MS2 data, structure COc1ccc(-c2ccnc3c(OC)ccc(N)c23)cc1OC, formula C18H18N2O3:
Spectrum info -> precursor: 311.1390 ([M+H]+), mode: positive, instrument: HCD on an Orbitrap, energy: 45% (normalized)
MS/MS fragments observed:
#Ion m/z	norm. int.	assignment
221.0711	2
234.0787	2	C15H10N2O+
249.0657	5	C15H9N2O2+
250.0739	2	C15H10N2O2+
253.0970	4	C15H13N2O2+
263.0813	5	C16H11N2O2+
264.0896	4	C16H12N2O2+
265.0971	2	C16H13N2O2+
280.0844	2	C16H12N2O3+
281.0920	6	C16H13N2O3+
295.1079	4	C17H15N2O3+
296.1155	100	C17H16N2O3+
311.1389	7	C18H19N2O3+
